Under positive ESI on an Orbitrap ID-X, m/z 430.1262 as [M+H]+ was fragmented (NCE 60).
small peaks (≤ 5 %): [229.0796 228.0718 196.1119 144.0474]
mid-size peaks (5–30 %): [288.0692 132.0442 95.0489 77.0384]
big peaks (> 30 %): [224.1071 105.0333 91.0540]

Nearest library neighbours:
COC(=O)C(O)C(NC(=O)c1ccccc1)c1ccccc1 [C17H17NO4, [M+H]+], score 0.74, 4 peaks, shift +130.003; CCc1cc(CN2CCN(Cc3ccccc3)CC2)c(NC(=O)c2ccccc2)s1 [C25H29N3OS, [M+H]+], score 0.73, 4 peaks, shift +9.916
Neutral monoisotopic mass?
429.1181
Elemental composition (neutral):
C21H23N3O3S2
Assign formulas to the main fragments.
288.0692 C15H14NO3S+; 105.0333 C7H5O+; 91.0540 C7H7+
Putative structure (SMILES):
CC(C)c1csc(NC(=O)c2ccc(S(=O)(=O)N(C)Cc3ccccc3)cc2)n1
